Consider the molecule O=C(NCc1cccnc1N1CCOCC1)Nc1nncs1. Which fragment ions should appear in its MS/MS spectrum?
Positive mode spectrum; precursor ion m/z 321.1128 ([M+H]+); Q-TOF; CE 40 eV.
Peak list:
strong (>30%): 177.1027 [C10H13N2O+] 220.1084 [C11H14N3O2+]
medium (5-30%): 92.0498 [C6H6N+] 121.0766 [C7H9N2+] 133.0764 [C8H9N2+] 149.0714 [C8H9N2O+] 149.1079 [C9H13N2+]
weak (<5%): 110.0603 127.9914 [C3H2N3OS+] 147.0923 [C9H11N2+] 148.0989 [C9H12N2+] 159.0920 [C10H11N2+]
